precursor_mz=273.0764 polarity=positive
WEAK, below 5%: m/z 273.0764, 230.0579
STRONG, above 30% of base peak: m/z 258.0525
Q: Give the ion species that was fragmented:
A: [M+H-H2O]+
Q: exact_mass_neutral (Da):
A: 290.0790
Q: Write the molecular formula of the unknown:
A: C15H14O6
Q: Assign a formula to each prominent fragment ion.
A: 258.0525 C14H10O5+
Q: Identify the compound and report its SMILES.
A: COc1cc(O)cc2cc3c(c(O)c12)C(=O)CC(C)(O)O3
Q: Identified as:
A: O8-Demethylfonsecin B
Q: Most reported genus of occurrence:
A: Aspergillus
Q: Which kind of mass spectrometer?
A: Orbitrap ID-X
Q: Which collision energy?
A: NCE 45%
